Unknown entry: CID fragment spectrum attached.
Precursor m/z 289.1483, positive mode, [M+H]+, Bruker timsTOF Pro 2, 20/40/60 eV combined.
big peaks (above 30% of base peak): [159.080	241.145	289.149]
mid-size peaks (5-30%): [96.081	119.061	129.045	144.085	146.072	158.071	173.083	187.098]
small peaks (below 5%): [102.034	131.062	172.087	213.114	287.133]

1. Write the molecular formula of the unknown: C15H20N4S
2. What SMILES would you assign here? CSCC1CCCN1Cc1nc(N)c2ccccc2n1
